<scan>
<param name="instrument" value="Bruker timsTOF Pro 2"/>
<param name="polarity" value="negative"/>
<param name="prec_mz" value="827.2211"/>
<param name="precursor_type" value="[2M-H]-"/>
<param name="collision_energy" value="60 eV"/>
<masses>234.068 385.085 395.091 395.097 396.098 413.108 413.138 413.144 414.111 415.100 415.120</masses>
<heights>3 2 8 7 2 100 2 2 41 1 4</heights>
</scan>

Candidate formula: C23H18N4O2S. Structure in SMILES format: O=C1CCSc2ccc(C(=O)Nc3cccc(-c4nc5ccccc5[nH]4)c3)cc2N1.
